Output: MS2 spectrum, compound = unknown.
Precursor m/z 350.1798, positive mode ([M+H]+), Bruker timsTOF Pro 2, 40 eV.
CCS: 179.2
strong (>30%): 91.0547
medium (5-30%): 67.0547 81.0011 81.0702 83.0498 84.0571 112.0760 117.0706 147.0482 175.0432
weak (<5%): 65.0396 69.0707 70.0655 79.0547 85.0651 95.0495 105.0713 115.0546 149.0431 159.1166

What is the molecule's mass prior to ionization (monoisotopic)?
349.1712
Which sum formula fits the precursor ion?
C19H28NO3S+
Label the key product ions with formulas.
147.0482 C6H11O2S+; 117.0706 C9H9+; 112.0760 C6H10NO+; 91.0547 C7H7+; 83.0498 C5H7O+; 81.0702 C6H9+; 81.0011 CH5O2S+; 67.0547 C5H7+
Annotate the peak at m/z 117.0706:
C9H9+
Which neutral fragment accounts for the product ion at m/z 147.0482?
C13H17NO
Hallmark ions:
91.0547 = benzyl/tropylium
Composition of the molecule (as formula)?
C19H27NO3S
Equivalents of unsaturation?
7
Q: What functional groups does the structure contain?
amide; sulfone; benzene ring
Which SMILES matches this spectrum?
CS(=O)(=O)CC1(CC(=O)NCC2(Cc3ccccc3)CCC2)CC1
Name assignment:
N-[(1-benzylcyclobutyl)methyl]-2-[1-(methanesulfonylmethyl)cyclopropyl]acetamide
